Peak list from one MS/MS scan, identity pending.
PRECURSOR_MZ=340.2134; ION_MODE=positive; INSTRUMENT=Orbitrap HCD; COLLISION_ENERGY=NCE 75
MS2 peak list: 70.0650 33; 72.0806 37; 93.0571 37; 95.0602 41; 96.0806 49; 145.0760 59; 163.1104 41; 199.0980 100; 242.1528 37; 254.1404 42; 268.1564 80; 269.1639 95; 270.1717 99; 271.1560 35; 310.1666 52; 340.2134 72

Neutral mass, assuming [M+H]+: 340.2134 - 1.0073 = 339.2061 Da.
11 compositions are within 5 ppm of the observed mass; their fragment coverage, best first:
C19H25N5O +0.6 ppm, 100%
C17H30N3O2P -4.2 ppm, 72%
C15H30FNO6 +1.2 ppm, 68%
Best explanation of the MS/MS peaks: C19H25N5O (+0.6 ppm, RDBE 10).
Assigned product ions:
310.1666 C17H20N5O+, loss of C2H6
270.1717 C15H20N5+, loss of C4H6O
268.1564 C15H18N5+, loss of C4H8O
254.1404 C14H16N5+, loss of C5H10O
199.0980 C11H11N4+, loss of C8H15NO
163.1104 C9H13N3+, loss of C10H13N2O
145.0760 C9H9N2+, loss of C10H17N3O
95.0602 C5H7N2+, loss of C14H19N3O
93.0571 C6H7N+, loss of C13H19N4O
Identified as CCCC(=O)Nc1ccc(Nc2nc(C)cc(N3CCCC3)n2)cc1 (molecular formula C19H25N5O).
Remember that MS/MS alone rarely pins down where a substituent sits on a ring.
